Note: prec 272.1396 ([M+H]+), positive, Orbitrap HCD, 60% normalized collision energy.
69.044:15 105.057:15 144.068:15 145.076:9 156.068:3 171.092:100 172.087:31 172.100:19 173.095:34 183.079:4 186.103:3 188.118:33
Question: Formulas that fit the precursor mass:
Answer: C7H19ClFN7O (-0.1 ppm), C15H17N3O2 (+0.9 ppm), C12H21ClF3N (+3.2 ppm); 9 CHNOPSFCl formulas within 5 ppm
Question: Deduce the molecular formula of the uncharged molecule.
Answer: C15H17N3O2
Question: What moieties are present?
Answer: amide, alcohol, benzene ring, imidazole
Question: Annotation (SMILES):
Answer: C1CC1(O)C(=O)NC(C)c1ccc(-n2ccnc2)cc1
